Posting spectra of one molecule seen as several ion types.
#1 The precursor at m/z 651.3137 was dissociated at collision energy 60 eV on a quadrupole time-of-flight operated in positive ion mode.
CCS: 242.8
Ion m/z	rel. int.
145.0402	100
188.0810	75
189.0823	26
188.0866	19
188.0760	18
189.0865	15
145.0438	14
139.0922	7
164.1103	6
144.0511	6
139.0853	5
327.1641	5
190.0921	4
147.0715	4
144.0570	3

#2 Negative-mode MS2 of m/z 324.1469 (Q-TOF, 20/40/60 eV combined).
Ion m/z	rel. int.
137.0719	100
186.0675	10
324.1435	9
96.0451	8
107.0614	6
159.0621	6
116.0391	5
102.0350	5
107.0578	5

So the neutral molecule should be 325.1532 from 651.3137 as [2M+H]+, 325.1542 from 324.1469 as [M-H]-.
1. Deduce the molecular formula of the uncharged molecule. C17H19N5O2
2. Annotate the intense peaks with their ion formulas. from the [2M+H]+ precursor, 188.0810 C10H10N3O+; 145.0402 C8H5N2O+; 144.0570 C8H6N3+; 139.0853 C7H11N2O+
3. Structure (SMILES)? Cc1n[nH]c(C)c1C1COCCN1C(=O)c1cccc2cn[nH]c12
